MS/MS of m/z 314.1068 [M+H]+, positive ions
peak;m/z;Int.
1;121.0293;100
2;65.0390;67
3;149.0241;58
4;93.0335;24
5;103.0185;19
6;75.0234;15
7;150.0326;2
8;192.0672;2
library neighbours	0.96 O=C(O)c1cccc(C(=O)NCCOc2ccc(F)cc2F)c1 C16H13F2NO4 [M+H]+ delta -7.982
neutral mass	313.0984
formula	C14H19NO5S
fragments	149.0241 C8H5O3+, 121.0293 C7H5O2+, 65.0390 C5H5+
groups	carboxylic acid; amide; sulfone; benzene ring
smiles	CC(C)N(CCS(C)(=O)=O)C(=O)c1ccc(C(=O)O)cc1
instrument	Bruker timsTOF Pro 2
collision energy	60 eV
ccs	169.0
